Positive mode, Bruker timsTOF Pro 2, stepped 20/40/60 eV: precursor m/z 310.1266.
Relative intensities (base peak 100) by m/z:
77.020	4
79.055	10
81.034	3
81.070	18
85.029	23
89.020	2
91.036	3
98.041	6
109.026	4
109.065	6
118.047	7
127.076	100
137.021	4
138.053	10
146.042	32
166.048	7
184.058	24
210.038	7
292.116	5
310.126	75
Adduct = [M+H]+
Neutral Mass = 309.1188
Precursor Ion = C13H19F3NO4+
Fragments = 184.058 C6H9F3NO2+, 146.042 C6H6F2NO+, 127.076 C7H11O2+
Formula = C13H18F3NO4
Rdbe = 4
Groups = carboxylic acid, amide, pyrrolidine, trifluoromethyl
Smiles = O=C(CCC1CCCO1)N1CCC(C(=O)O)(C(F)(F)F)C1
